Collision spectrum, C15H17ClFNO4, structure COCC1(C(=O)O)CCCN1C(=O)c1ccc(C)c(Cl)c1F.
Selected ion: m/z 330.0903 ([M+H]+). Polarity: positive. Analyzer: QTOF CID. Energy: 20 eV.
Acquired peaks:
114.0919 18;
171.0015 49;
284.0854 73;
298.0646 100;
330.0914 14
Ion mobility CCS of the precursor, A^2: 169.3
